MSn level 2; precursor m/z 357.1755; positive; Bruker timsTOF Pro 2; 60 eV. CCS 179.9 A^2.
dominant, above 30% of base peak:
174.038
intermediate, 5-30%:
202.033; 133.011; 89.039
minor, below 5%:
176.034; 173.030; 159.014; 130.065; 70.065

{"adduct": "[M+H]+", "formula": "C19H24N4OS", "smiles": "c1(-c2cccc(C(=O)N3CCN(C4CCNC4)CC3)c2)csc(C)n1"}
